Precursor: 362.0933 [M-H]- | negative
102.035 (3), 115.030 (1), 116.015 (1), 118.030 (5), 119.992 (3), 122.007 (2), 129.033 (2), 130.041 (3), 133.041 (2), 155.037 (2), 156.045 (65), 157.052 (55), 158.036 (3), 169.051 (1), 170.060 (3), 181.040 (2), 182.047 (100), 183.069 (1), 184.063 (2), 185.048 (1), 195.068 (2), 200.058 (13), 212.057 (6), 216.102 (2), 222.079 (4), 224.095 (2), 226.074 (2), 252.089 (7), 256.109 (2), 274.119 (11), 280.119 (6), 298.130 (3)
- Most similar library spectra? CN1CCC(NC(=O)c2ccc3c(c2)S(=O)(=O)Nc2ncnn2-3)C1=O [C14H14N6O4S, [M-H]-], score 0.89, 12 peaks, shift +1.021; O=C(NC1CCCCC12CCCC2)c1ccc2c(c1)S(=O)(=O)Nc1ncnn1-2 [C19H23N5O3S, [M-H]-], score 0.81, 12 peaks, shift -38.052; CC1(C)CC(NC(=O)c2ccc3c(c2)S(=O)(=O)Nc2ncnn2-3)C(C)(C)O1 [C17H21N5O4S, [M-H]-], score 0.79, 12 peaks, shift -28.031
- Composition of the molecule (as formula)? C15H17N5O4S
- Which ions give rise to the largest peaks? 200.058 C9H6N5O-; 182.047 C9H4N5-; 157.052 C8H5N4-
- Predicted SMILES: O=C(NC1CCCCC1O)c1ccc2c(c1)S(=O)(=O)Nc1ncnn1-2
- MS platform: Bruker timsTOF Pro 2
- Energy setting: 60 eV
- Collision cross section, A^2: 186.8
